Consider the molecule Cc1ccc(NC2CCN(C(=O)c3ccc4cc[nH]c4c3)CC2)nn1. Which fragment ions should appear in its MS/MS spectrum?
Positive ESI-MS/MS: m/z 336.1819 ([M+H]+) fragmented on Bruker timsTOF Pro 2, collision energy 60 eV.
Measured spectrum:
# Peak m/z	Abund
144.0451	36
116.0501	100
89.0390	12
